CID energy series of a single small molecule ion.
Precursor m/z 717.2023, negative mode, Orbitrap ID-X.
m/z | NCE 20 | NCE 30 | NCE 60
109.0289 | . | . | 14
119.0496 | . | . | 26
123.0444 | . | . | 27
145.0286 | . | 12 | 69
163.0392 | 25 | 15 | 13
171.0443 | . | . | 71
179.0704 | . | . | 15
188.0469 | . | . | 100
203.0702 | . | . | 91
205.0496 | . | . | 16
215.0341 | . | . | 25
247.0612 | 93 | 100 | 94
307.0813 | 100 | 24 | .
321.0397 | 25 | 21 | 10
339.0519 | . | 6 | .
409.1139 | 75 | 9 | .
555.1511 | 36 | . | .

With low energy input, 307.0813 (C15H15O7-) is the prominent product ion; with high energy input, 188.0469 (C11H8O3-) is.
Q: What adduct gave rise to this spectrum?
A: [M-H]-
Q: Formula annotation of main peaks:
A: 555.1511 C28H27O12-, 409.1139 C19H21O10-, 307.0813 C15H15O7-, 247.0612 C13H11O5-, 215.0341 C12H7O4-, 205.0496 C11H9O4-, 203.0702 C12H11O3-, 188.0469 C11H8O3-
Q: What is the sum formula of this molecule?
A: C34H38O17
Q: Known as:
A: Aloenin B
Q: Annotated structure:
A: COc1cc(-c2c(C)cc(OC3OC(CO)C(O)C(O)C3O)cc2OC2OC(CO)C(O)C(O)C2OC(=O)C=Cc2ccc(O)cc2)oc(=O)c1
Q: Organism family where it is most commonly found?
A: Asphodelaceae
